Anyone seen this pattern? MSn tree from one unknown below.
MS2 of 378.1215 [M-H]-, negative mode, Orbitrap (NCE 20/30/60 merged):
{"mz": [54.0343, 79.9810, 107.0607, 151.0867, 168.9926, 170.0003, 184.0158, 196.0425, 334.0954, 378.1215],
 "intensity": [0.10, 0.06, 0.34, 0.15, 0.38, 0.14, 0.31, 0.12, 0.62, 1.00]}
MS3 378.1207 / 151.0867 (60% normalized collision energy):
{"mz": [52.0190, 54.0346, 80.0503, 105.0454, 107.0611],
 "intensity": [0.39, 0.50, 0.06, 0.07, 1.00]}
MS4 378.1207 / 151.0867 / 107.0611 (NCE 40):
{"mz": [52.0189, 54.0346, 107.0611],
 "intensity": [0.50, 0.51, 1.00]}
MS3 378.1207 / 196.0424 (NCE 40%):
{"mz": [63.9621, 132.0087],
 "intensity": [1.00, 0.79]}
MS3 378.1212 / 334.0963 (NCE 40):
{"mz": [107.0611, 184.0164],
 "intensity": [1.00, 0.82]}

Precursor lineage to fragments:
C18H21ClN3O4-, minus C10H10ClNO3 gives C8H11N2O-, minus C2H4O gives C6H7N2-
C18H21ClN3O4-, minus C2H4O gives C16H17ClN3O3-
Provide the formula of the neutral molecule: C18H22ClN3O4
Any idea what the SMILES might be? COc1cc(CNC(=O)c2n[nH]c3c2CC(C)OC3C)cc(Cl)c1OC
